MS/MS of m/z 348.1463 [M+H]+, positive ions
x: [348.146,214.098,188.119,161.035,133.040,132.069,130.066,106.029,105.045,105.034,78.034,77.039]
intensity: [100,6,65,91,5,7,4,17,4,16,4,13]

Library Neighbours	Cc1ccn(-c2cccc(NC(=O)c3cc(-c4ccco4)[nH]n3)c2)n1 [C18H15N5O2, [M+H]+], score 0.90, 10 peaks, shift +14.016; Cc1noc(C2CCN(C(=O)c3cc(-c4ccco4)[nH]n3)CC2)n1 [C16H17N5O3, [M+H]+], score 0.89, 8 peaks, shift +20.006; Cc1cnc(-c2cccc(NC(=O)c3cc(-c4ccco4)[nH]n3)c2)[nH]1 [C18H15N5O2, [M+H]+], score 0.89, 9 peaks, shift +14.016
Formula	C19H17N5O2
Diagnostic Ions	77.039 = phenyl
Groups	amide; benzene ring; furan; pyrazole
Name	N-[3-(3,5-dimethyl-1H-pyrazol-1-yl)phenyl]-5-(furan-2-yl)-1H-pyrazole-3-carboxamide
Smiles	Cc1cc(C)n(-c2cccc(NC(=O)c3cc(-c4ccco4)[nH]n3)c2)n1
Instrument	Bruker timsTOF Pro 2
Collision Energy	20/40/60 eV combined
Ccs	192.4
